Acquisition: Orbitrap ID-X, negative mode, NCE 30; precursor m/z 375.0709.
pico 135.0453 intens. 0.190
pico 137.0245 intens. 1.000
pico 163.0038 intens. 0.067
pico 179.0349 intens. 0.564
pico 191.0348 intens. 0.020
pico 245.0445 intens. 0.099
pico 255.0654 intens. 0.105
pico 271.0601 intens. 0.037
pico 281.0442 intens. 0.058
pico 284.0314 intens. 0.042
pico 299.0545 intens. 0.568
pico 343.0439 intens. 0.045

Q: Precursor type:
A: [M-H]-
Q: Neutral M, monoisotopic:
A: 376.0794
Q: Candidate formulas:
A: C10H19F2N4O5PS (0.0 ppm), C24H18Cl2 (-1.0 ppm), C18H16O9 (-3.3 ppm), C9H18F2N6O4S2 (-4.6 ppm); 88 CHNOPSFCl formulas within 5 ppm
Q: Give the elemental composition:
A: C18H16O9
Q: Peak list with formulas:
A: 343.0439 C17H11O8-, 299.0545 C16H11O6-, 281.0442 C16H9O5-, 255.0654 C15H11O4-, 179.0349 C9H7O4-, 163.0038 C8H3O4-, 137.0245 C7H5O3-, 135.0453 C8H7O2-
Q: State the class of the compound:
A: Phenylpropanoids and polyketides / Depsides and depsidones
Q: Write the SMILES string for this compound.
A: c1(O)c(COC)c2c(c(C)c1C(=O)O)Oc1c(O)c(O)cc(C)c1C(=O)O2
Q: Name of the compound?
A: 3,9,10-Trihydroxy-4-(methoxymethyl)-1,7-dimethyl-6-oxobenzo)b()1,4(benzodioxepine-2-carboxylic acid
